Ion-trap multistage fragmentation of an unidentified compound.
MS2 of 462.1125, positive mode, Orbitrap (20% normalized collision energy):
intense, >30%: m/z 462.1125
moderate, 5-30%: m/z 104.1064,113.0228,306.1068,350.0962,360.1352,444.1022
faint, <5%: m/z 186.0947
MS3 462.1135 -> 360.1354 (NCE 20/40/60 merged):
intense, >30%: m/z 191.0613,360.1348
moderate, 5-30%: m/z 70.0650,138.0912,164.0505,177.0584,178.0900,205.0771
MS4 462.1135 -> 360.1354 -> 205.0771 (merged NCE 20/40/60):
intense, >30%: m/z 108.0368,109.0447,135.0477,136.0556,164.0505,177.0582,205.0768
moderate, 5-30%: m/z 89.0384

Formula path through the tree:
C21H21FN3O6S+ -(C3H2O2S)-> C18H19FN3O4+ -(C7H9NO3)-> C11H10FN2O+
Ionization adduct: [M+H]+
So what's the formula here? C21H20FN3O6S
Class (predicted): Quinoline carboxylic acids
What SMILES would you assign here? Cc1oc(=O)oc1CN1CCN(c2cc3c(cc2F)c(=O)c(C(=O)O)c2n3C(C)S2)CC1
Which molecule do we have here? Prulifloxacin
